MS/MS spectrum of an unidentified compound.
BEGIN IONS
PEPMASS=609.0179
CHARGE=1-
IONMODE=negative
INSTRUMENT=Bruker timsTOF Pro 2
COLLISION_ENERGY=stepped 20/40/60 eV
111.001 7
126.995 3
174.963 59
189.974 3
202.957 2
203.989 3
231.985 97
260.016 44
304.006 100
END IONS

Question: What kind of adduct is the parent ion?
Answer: [2M-H]-
Question: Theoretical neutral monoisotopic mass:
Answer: 305.0125
Question: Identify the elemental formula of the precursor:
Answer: C22H23Cl2N2O10S2-
Question: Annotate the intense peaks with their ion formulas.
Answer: 304.006 C11H11ClNO5S-; 260.016 C10H11ClNO3S-; 231.985 C8H7ClNO3S-; 174.963 C6H4ClO2S-; 111.001 C6H4Cl-
Question: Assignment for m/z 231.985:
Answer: C8H7ClNO3S-
Question: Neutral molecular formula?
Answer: C11H12ClNO5S
Question: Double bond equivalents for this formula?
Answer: 6
Question: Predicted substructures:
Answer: carboxylic acid, alcohol, sulfonamide, benzene ring, aryl chloride
Question: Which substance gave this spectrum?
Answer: 2-chloro-4-{[2-(hydroxymethyl)azetidin-1-yl]sulfonyl}benzoic acid
Question: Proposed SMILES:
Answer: O=C(O)c1ccc(S(=O)(=O)N2CCC2CO)cc1Cl
